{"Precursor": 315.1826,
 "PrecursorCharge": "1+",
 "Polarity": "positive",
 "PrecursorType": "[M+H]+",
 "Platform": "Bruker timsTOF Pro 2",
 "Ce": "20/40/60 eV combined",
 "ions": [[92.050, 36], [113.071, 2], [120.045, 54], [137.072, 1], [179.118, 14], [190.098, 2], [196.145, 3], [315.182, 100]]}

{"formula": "C17H22N4O2", "rdbe": "9", "smiles": "c1(CC2CCC(NC(=O)c3cnccc3C)C2)nnc(CC)o1", "name": "N-[(1S,3R)-3-[(5-ethyl-1,3,4-oxadiazol-2-yl)methyl]cyclopentyl]-4-methylpyridine-3-carboxamide"}
